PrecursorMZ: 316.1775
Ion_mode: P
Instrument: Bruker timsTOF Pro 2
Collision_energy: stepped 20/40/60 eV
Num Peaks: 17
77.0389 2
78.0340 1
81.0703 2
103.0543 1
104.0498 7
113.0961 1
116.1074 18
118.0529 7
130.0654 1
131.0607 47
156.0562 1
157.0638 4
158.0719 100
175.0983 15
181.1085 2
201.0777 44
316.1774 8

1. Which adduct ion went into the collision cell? [M+H]+
2. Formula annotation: C16H21N5O2
3. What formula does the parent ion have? C16H22N5O2+
4. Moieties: urea; pyridine; pyrazole
5. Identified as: 3-[(oxan-3-yl)methyl]-1-{[2-(1H-pyrazol-1-yl)pyridin-3-yl]methyl}urea
6. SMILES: c1ccn(-c2ncccc2CNC(=O)NCC2CCCOC2)n1
